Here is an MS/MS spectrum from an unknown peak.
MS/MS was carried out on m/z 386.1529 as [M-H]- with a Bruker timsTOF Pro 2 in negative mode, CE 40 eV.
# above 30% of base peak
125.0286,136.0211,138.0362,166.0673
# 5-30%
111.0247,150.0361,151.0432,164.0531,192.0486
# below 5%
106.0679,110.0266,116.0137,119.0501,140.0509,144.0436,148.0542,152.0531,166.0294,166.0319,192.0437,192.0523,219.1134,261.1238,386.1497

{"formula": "C20H22FN3O4", "smiles": "O=C(CN1CCOc2cc(F)ccc21)NC1CCN(C(=O)c2ccco2)CC1"}
